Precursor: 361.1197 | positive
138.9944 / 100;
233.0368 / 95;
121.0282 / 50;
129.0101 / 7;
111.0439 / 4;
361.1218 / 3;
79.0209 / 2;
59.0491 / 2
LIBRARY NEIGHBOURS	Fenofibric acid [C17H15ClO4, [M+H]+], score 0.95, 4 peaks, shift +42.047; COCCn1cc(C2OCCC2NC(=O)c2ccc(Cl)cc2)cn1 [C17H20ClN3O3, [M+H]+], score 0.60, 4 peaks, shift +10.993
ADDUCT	[M+H]+
FORMULA	C20H21ClO4
FRAGMENTS	233.0368 C13H10ClO2+; 138.9944 C7H4ClO+; 121.0282 C7H5O2+; 111.0439 C6H7O2+
RDBE	10
CLASS	Benzenoids > Benzene and substituted derivatives > Benzophenones
SMILES	CC(C)OC(=O)C(C)(C)Oc1ccc(C(=O)c2ccc(Cl)cc2)cc1
NAME	fenofibrate
INSTRUMENT	Orbitrap ID-X
COLLISION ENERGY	NCE 20/30/60 merged
